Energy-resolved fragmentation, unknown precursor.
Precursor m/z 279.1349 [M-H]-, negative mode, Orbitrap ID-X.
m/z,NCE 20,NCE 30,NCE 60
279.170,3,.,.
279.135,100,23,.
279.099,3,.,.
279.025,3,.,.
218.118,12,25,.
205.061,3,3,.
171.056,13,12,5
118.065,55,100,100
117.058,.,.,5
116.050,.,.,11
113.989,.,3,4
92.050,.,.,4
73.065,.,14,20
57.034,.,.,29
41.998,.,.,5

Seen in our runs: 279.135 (C14H19N2O4-) tops the low-energy scan, 118.065 (C8H8N-) tops the high-energy scan.
- Which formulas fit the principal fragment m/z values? 218.118 C13H16NO2-, 171.056 C10H7N2O-, 118.065 C8H8N-, 116.050 C8H6N-, 73.065 C4H9O-, 57.034 C3H5O-
- Determine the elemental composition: C14H20N2O4
- Best-matching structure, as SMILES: CC(C)(C)OC(=O)Nc1ccc(C(N)CC(=O)O)cc1
